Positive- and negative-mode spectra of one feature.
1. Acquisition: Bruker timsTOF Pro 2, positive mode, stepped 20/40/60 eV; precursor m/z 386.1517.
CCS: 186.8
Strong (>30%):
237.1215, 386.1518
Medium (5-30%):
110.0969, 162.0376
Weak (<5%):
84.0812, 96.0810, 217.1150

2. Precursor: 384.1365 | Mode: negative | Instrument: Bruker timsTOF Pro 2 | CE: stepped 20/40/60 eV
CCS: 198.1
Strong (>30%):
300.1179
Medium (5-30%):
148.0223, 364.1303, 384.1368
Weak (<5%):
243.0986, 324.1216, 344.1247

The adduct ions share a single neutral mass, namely 385.1444 from 386.1517 as [M+H]+, 385.1438 from 384.1365 as [M-H]-.
Question: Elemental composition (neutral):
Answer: C18H22F3N3OS
Question: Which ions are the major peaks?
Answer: from the [M-H]- precursor, 364.1303 C18H20F2N3OS-, 344.1247 C18H19FN3OS-, 300.1179 C16H18N3OS-, 148.0223 C8H6NS-
Question: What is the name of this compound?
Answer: 3,3,3-trifluoro-N-({1-[(5-methyl-1,3-benzothiazol-2-yl)methyl]piperidin-3-yl}methyl)propanamide
Question: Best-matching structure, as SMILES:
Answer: Cc1ccc2sc(CN3CCCC(CNC(=O)CC(F)(F)F)C3)nc2c1
